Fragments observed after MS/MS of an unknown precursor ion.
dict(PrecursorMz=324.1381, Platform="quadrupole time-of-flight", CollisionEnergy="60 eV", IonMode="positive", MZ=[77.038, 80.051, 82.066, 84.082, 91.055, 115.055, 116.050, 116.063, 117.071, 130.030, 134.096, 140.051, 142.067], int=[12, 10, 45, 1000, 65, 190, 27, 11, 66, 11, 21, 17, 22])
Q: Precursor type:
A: [M+H]+
Q: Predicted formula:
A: C15H21N3O3S
Q: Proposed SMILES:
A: C=C(CNC(=O)N1CCCC(S(N)(=O)=O)C1)c1ccccc1
